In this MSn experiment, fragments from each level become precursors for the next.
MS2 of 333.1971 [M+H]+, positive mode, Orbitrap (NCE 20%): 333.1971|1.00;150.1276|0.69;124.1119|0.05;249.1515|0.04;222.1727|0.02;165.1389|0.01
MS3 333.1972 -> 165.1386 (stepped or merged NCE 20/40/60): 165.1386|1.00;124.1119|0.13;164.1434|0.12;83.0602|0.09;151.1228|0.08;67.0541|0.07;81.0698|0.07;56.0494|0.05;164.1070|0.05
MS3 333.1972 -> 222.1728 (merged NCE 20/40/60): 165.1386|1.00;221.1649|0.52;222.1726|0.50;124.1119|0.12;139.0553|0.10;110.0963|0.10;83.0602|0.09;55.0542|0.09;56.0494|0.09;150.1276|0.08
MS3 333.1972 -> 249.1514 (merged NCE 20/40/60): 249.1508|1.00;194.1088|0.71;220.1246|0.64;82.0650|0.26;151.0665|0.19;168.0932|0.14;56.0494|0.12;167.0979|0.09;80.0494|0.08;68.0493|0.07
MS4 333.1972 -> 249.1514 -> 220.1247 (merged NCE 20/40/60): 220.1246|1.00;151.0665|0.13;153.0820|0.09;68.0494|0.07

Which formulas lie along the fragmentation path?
C19H26FN2O2+ -(C9H9FO2)-> C10H17N2+
C19H26FN2O2+ -(C6H4FO)-> C13H22N2O+
FORMULA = C19H25FN2O2
SMILES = CC(Oc1ccccc1F)C(=O)N1CC(N2CC3CCCC3C2)C1
